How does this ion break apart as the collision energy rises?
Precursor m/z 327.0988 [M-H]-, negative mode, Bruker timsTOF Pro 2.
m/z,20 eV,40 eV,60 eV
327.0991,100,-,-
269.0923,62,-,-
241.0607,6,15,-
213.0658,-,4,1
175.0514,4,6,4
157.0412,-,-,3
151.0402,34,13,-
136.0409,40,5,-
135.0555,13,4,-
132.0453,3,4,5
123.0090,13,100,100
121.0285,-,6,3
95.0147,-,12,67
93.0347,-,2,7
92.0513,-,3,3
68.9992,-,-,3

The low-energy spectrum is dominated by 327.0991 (C17H15N2O5-), the high-energy spectrum by 123.0090 (C6H3O3-).
FRAGMENTS: 269.0923 C15H13N2O3-, 151.0402 C8H7O3-, 136.0409 C7H6NO2-, 135.0555 C7H7N2O-, 123.0090 C6H3O3-, 95.0147 C5H3O2-
FORMULA: C17H16N2O5
SMILES: NC(=O)c1ccc(NC(=O)COc2ccc3c(c2)OCCO3)cc1
